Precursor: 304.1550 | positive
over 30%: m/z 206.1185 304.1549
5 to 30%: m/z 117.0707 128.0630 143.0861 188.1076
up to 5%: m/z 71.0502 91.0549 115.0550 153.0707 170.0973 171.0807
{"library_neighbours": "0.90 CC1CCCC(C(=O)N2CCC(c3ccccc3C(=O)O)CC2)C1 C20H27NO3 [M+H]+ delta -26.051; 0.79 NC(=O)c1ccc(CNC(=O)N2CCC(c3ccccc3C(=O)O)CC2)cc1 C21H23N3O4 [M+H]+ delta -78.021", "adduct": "[M+H]+", "formula": "C17H21NO4", "smiles": "O=C(O)c1ccccc1C1CCN(C(=O)C2CCCO2)CC1", "instrument": "Bruker timsTOF Pro 2", "collision_energy": "stepped 20/40/60 eV", "ccs": "170.6"}
